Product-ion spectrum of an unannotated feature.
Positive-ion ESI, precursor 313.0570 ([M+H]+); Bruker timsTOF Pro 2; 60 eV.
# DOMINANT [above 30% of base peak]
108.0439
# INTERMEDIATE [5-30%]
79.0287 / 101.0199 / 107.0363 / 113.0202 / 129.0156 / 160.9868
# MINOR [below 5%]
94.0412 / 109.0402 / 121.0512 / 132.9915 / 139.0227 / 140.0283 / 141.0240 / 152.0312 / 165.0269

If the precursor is [M+H]+, then M = 313.0570 - 1.0073 = 312.0497 Da.
Elemental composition C12H10F2N4O2S (+1.5 ppm, RDBE 9), picked from 78 formulas within 10 ppm.
The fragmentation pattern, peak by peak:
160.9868 C6H3F2OS+, loss of C6H8N4O
113.0202 C6H3F2+, loss of C6H8N4O2S
Parts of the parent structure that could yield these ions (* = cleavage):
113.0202 *c1c(F)cccc1F
Identity: N-(4-cyano-1-ethyl-1H-pyrazol-5-yl)-2,6-difluorobenzene-1-sulfonamide, C12H10F2N4O2S, structure c1(NS(=O)(=O)c2c(F)cccc2F)c(C#N)cnn1CC.
